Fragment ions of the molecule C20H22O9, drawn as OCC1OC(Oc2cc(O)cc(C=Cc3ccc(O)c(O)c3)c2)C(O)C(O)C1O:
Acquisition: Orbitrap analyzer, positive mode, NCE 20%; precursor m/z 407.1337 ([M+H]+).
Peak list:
strong (>30%): 85.0280 [C4H5O2+] 245.0809 [C14H13O4+]
medium (5-30%): 69.0333 [C4H5O+] 97.0280 [C5H5O2+] 127.0385 [C6H7O3+] 135.0438 [C8H7O2+] 145.0493 [C6H9O4+] 244.0730 [C14H12O4+]
